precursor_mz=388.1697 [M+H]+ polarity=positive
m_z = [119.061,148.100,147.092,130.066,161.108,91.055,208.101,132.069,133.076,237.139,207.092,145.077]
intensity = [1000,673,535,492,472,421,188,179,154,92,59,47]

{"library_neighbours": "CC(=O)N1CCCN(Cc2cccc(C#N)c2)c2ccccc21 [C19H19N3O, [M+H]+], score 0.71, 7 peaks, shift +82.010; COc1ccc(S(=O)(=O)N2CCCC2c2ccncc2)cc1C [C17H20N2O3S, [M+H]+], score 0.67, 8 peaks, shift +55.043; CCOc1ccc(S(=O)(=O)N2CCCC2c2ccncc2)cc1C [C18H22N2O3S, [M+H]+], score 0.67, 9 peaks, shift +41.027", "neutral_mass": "387.1617", "candidate_formulas": "C20H25N3O3S (+2.0 ppm), C18H27F2N3S2 (+2.5 ppm), C16H24F2N5O2P (-3.0 ppm), C23H21F4N (+3.6 ppm), C12H30ClN7OS2 (-4.5 ppm); 94 CHNOPSFCl formulas within 10 ppm", "formula": "C20H25N3O3S", "fragments": "161.108 C10H13N2+, 148.100 C9H12N2+, 147.092 C9H11N2+, 133.076 C8H9N2+, 132.069 C8H8N2+, 130.066 C9H8N+, 119.061 C7H7N2+, 91.055 C7H7+", "smiles": "CC(=O)N1CCCN(Cc2cccc(S(=O)(=O)N(C)C)c2)c2ccccc21", "instrument": "Bruker timsTOF Pro 2", "collision_energy": "60 eV", "ccs": "181.3"}
